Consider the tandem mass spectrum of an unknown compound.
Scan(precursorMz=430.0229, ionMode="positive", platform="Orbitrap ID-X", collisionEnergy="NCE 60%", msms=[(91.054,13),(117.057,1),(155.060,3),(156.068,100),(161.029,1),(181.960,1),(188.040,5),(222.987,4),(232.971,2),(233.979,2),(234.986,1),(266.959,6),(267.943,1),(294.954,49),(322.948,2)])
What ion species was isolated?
[M+H]+
Monoisotopic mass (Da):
429.0147
Precursor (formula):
C19H17BrN3O2S+
Annotated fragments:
294.954 C11H8BrN2OS+, 266.959 C10H8BrN2S+, 91.054 C7H7+
Formula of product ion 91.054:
C7H7+
The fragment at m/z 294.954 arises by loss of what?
C8H9NO
Do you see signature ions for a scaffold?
91.054 = benzyl/tropylium
Deduce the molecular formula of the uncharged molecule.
C19H16BrN3O2S
Compute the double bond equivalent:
13
Substructures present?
amide; thioether; benzene ring; aryl bromide
Write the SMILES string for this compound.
O=C(CSc1nccn(-c2ccc(Br)cc2)c1=O)NCc1ccccc1
